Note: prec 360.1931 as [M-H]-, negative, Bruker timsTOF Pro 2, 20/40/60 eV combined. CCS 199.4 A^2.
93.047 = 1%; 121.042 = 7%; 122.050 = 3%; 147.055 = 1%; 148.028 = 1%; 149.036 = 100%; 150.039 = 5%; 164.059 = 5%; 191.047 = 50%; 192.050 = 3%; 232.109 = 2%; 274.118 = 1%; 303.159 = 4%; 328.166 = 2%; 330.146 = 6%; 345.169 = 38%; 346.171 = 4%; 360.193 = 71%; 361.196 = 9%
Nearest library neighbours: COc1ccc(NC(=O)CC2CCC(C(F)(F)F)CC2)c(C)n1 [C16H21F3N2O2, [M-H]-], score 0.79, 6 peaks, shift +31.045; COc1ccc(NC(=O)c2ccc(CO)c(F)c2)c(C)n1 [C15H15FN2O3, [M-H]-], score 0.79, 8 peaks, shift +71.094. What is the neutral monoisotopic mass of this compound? 361.2002. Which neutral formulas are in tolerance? C19H27N3O4 (+0.6 ppm), C19H33ClFNS (-0.7 ppm), C17H24FN7O (-6.3 ppm), C15H31N5OS2 (+9.3 ppm), C14H25F2N7O2 (-9.4 ppm); 36 CHNOPSFCl formulas within 10 ppm. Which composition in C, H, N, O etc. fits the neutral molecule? C19H27N3O4. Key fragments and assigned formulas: 345.169 C18H23N3O4-; 330.146 C17H20N3O4-; 191.047 C9H7N2O3-; 164.059 C8H8N2O2-. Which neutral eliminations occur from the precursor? CH3 (a methyl radical) to 345.169. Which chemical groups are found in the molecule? amide; methoxy; benzene ring; piperidine. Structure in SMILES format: COc1ccc(NC(=O)C2CCN(C(=O)C(C)C)CC2)cc1NC(C)=O.
